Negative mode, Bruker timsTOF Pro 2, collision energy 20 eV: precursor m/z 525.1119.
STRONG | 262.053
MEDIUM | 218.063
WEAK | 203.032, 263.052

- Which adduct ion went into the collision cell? [2M-H]-
- If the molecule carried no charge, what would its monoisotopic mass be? 263.0594
- What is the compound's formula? C13H10FNO4
- Unsaturation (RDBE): 9
